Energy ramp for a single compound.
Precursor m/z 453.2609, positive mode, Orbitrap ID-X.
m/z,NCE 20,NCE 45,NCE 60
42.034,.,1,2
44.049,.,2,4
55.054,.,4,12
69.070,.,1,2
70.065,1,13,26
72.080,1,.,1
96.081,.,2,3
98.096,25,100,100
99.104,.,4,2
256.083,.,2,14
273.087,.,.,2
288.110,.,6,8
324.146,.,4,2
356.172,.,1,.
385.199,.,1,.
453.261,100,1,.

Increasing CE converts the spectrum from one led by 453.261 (C24H33N6O3+) to one led by 98.096 (C6H12N+).
{"adduct": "[M+H]+", "formula": "C24H32N6O3", "class": "Organoheterocyclic compounds > Imidazopyrimidines > Purines and purine derivatives", "smiles": "COc1cc(OC2CCN(C)CC2)ccc1Nc1ncc2c(n1)n(C1CCCC1)c(=O)n2C"}
